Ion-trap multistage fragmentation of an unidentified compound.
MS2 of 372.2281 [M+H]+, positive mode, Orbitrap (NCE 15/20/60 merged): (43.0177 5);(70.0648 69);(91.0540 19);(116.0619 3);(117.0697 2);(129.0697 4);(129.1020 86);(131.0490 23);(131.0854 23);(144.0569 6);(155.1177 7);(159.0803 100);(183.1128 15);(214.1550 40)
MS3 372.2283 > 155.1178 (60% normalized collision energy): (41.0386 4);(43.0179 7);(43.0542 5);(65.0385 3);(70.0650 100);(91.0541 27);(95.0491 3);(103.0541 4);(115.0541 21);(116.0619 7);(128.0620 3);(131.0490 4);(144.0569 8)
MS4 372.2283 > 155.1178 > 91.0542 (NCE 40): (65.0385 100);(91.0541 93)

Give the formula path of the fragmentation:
C21H30N3O3+ -(C13H15NO2)-> C8H15N2O+ -(CH8N2O)-> C7H7+
Formula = C21H29N3O3
Smiles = CCc1oc2ccccc2c1CN(C)C(=O)C1CCCN1C(=O)NC(C)C
